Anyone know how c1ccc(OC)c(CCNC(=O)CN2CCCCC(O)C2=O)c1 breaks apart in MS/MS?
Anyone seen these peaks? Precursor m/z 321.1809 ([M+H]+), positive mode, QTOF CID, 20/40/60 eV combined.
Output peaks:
170.083; 100 | 114.092; 45 | 142.087; 45 | 85.066; 6 | 70.066; 2
Ion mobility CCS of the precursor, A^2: 175.8
